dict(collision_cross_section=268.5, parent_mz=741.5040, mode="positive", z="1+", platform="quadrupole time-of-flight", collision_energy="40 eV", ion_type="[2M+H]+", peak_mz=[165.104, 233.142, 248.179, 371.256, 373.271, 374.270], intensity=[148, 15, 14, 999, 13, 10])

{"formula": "C20H30N6O", "smiles": "CCC(C)n1ncc(C(=O)N2CCC(N(C)c3ccc(C)nn3)CC2)c1C"}
